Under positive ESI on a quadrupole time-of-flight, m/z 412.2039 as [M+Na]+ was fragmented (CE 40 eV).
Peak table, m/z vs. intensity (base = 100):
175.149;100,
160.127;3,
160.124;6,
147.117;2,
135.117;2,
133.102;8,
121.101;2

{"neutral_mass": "389.2137", "precursor_ion": "C21H31N3NaO2S+", "fragments": "175.149 C13H19+; 160.124 C12H16+", "formula": "C21H31N3O2S", "rdbe": "8", "groups": "benzene ring", "smiles": "Cc1cc(C(C)(C)C)cc(C)c1CS(=O)(=O)c1nnc(C(C)C)n1C1CC1"}
